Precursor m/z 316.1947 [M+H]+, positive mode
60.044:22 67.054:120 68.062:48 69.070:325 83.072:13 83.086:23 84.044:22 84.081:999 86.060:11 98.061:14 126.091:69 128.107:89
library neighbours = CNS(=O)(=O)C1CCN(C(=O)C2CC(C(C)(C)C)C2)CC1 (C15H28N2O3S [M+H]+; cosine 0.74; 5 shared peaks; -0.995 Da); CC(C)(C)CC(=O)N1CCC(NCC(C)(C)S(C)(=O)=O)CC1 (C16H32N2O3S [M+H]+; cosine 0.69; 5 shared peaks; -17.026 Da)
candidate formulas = C16H29NO3S (+1.9 ppm), C13H27F2NO5 (+5.4 ppm), C9H26FN7O2S (+6.8 ppm), C8H26ClN9O2 (-7.5 ppm); 14 CHNOPSFCl formulas within 10 ppm
formula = C16H29NO3S
smiles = CC(C)(C)S(=O)(=O)CC(=O)N(C1CCCC1)C1CCCC1
instrument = Bruker timsTOF Pro 2
collision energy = 60 eV
ccs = 174.2
